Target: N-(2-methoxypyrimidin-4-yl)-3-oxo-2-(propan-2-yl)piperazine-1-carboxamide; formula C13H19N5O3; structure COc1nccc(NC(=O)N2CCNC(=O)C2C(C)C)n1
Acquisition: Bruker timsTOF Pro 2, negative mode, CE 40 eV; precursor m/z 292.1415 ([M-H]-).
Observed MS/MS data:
High [30-100%]:
124.0517	150.0313	233.0688	112.0770
Mid [5-30%]:
141.1037	109.0282	139.0877	135.0075	92.0256
Low [0-5%]:
248.0919	85.0656	190.0608	107.9960	123.0188	206.1288	167.0830
Ion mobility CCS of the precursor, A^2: 171.6
